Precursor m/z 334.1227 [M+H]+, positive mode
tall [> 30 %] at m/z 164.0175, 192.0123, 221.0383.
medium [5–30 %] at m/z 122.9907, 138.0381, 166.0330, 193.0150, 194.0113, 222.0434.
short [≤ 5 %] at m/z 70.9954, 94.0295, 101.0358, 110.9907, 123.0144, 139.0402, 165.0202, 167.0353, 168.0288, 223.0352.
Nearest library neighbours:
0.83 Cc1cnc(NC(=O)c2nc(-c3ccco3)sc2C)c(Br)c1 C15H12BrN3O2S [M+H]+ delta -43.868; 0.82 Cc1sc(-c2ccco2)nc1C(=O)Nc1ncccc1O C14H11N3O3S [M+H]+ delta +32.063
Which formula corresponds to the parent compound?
C16H19N3O3S
Precursor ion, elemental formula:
C16H20N3O3S+
Peak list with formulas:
221.0383 C10H9N2O2S+; 192.0123 C9H6NO2S+; 166.0330 C8H8NOS+; 164.0175 C8H6NOS+; 138.0381 C7H8NS+
Functional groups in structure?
amide; furan; thiazole
Which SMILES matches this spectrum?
Cc1sc(-c2ccco2)nc1C(=O)N(CC(N)=O)C1CCCC1
Instrument:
Bruker timsTOF Pro 2
CE:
40 eV
CCS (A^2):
178.2
